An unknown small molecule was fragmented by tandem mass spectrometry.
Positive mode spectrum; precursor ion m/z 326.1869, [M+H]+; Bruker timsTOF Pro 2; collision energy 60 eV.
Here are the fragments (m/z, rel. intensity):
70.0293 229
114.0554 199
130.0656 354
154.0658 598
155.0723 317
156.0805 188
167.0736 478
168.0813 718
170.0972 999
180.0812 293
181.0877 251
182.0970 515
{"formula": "C19H23N3O2", "smiles": "O=C(N1CCOCC1)N1CCC(c2ccnc3ccccc23)CC1"}
